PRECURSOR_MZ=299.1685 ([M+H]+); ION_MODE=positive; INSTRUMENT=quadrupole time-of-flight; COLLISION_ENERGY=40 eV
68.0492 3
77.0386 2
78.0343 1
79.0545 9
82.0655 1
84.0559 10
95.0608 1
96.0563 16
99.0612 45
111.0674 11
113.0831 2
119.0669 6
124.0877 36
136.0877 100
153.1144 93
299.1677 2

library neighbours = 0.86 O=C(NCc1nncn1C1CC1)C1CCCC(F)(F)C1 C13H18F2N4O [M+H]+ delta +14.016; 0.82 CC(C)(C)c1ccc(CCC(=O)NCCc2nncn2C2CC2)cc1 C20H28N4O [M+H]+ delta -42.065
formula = C14H20F2N4O
precursor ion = C14H21F2N4O+
fragments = 119.0669 C6H9F2+; 99.0612 C6H8F+; 84.0559 C3H6N3+; 79.0545 C6H7+
smiles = C1CC1n1c(C)nnc1CNC(=O)C1CCC(F)(F)CC1
